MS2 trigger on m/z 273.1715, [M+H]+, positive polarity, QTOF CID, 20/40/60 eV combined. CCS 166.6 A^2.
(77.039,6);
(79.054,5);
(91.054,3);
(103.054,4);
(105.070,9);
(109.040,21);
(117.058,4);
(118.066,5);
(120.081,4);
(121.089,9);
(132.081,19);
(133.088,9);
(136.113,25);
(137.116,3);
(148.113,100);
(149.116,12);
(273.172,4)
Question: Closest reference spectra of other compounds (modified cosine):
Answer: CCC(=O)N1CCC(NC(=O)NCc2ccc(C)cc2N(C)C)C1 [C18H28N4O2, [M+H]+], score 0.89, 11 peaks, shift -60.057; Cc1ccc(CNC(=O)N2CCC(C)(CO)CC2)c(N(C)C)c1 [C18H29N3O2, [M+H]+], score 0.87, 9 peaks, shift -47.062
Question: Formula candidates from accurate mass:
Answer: C15H20N4O (+1.9 ppm), C9H22F2N4O3 (-6.5 ppm), C10H20F4N4 (+6.7 ppm), C8H17FN10 (+7.5 ppm); 10 CHNOPSFCl formulas within 10 ppm
Question: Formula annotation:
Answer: C15H20N4O
Question: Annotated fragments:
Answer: 148.113 C10H14N+; 136.113 C9H14N+; 132.081 C9H10N+; 121.089 C8H11N+; 109.040 C5H5N2O+
Question: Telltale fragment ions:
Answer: 91.054 = benzyl/tropylium; 77.039 = phenyl
Question: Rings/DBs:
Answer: 8
Question: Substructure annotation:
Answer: amide, aniline nitrogen, benzene ring, pyrazole
Question: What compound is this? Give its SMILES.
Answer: Cc1ccc(CNC(=O)c2cnn(C)c2)c(N(C)C)c1
